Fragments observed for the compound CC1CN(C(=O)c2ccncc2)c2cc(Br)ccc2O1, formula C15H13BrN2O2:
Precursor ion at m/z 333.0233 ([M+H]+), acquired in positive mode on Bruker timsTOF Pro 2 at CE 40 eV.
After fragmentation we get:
78.0348 11 C5H4N+
79.0423 100 C5H5N+
106.0293 18 C6H4NO+
197.9552 12 C7H5BrNO+
226.9948 14 C9H10BrNO+
333.0235 10 C15H14BrN2O2+
Ion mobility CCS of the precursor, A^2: 169.5
